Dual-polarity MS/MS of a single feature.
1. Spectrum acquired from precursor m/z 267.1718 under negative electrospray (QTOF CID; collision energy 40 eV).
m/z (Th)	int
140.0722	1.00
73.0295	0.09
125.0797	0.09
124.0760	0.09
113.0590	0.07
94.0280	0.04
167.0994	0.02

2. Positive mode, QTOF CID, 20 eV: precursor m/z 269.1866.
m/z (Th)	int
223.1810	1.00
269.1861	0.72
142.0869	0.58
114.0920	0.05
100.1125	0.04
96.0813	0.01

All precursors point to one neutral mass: 268.1791 from 267.1718 as [M-H]-, 268.1793 from 269.1866 as [M+H]+.
Give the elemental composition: C14H24N2O3. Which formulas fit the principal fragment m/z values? from the [M+H]+ precursor, 223.1810 C13H23N2O+, 142.0869 C7H12NO2+, 114.0920 C6H12NO+, 100.1125 C6H14N+. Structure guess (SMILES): CC1CCN(C(=O)CN2CCCC2(C)C(=O)O)CC1.
